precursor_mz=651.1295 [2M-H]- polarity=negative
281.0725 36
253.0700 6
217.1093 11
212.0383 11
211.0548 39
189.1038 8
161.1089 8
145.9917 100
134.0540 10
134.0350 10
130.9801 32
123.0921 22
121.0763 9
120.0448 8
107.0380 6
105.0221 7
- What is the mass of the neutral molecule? 326.0685
- Best-fit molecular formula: C12H14N4O5S
- SMILES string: O=C(O)c1cn(C2CCCN(S(=O)(=O)c3ccco3)C2)nn1
- Compound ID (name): 1-[1-(furan-2-sulfonyl)piperidin-3-yl]-1H-1,2,3-triazole-4-carboxylic acid
- Instrument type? Bruker timsTOF Pro 2
- Which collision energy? 60 eV
- CCS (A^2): 235.0
